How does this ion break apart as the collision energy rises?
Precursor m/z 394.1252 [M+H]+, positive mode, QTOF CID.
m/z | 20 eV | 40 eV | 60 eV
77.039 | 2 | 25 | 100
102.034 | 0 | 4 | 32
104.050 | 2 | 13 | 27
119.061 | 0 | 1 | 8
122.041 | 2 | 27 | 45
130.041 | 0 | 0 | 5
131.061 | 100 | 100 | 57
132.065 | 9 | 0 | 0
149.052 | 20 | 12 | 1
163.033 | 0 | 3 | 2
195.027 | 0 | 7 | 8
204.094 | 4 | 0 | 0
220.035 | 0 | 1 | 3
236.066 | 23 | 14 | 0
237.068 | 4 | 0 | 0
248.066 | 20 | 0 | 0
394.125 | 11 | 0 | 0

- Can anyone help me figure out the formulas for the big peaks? 248.066 C12H11FN3S+, 236.066 C11H11FN3S+, 77.039 C6H5+
- Chemical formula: C19H16FN7S
- Propose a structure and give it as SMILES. C=CCn1c(SCc2nnnn2-c2ccccc2)nnc1-c1ccccc1F
